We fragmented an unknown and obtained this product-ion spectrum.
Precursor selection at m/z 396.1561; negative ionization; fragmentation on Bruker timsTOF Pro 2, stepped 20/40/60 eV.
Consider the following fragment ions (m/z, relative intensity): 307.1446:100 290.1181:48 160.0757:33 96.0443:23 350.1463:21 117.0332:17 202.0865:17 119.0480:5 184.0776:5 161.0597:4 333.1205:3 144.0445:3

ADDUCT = [M+HCOO]-
FORMULA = C20H21N3O3
SMILES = CC(NC(=O)CC(NC(N)=O)c1ccccc1)c1cc2ccccc2o1
